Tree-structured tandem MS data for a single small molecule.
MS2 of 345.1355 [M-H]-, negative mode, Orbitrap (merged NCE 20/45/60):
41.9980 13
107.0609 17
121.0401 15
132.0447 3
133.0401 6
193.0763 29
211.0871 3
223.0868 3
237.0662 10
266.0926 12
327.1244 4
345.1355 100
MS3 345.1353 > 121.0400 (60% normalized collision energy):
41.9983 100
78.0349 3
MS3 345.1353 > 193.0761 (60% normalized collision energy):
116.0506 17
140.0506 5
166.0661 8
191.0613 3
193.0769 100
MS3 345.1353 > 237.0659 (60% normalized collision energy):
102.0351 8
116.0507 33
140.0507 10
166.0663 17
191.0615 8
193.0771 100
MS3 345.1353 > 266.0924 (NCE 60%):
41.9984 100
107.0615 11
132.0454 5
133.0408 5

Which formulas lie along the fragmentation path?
C20H17N4O2- -(C14H12N2O)-> C6H5N2O-
C20H17N4O2- -(C7H8N2O2)-> C13H9N2-
C20H17N4O2- -(C6H8N2)-> C14H9N2O2-
C20H17N4O2- -(C5H5N)-> C15H12N3O2-
1. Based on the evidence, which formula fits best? C20H18N4O2
2. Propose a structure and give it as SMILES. Cc1ccnc(NC(=O)c2cccc(NC(=O)c3cccnc3)c2C)c1
